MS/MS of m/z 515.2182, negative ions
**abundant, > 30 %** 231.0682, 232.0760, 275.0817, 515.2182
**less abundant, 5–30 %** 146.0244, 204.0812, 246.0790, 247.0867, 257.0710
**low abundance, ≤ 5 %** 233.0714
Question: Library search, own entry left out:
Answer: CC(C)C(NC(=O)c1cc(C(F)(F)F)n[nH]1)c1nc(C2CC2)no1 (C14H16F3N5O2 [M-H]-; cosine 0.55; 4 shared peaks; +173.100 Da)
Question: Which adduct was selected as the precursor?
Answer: [M-H]-
Question: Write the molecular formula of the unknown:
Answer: C31H28N6O2
Question: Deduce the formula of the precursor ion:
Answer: C31H27N6O2-
Question: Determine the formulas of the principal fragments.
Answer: 275.0817 C17H11N2O2-; 247.0867 C16H11N2O-; 232.0760 C16H10NO-; 204.0812 C15H10N-; 146.0244 C8H4NO2-
Question: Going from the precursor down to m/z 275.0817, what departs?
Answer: C14H16N4
Question: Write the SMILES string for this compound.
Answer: Cn1cnc(Cn2ccc3ccc(CNCc4[nH]c5ccccc5c4C4NC(=O)c5ccc(O)cc54)cc32)c1
Question: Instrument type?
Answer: Orbitrap ID-X
Question: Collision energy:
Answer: stepped or merged NCE 20/30/60
